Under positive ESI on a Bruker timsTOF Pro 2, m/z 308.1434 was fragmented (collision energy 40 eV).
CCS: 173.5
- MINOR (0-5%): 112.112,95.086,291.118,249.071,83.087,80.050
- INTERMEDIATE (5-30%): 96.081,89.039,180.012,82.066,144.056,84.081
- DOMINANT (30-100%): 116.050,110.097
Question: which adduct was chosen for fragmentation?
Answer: [M+H]+
Question: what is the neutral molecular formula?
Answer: C15H21N3O2S
Question: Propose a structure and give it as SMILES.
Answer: Cc1cc(C#N)ccc1S(=O)(=O)N1CCCCC1C(C)N
